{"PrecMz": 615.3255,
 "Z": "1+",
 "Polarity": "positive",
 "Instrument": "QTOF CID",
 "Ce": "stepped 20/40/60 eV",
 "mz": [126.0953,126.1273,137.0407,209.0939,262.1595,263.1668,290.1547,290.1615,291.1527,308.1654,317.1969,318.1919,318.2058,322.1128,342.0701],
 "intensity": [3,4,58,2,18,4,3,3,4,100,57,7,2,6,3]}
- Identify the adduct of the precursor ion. [2M+H]+
- Neutral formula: C17H22FNO3
- Major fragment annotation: 308.1654 C17H23FNO3+, 290.1547 C17H21FNO2+, 126.1273 C8H16N+
- IHD? 7
- Structural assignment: Cc1cc(C(=O)N2CCCC(C(C)(C)C(=O)O)C2)ccc1F
- Structure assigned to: 2-[1-(4-fluoro-3-methylbenzoyl)piperidin-3-yl]-2-methylpropanoic acid
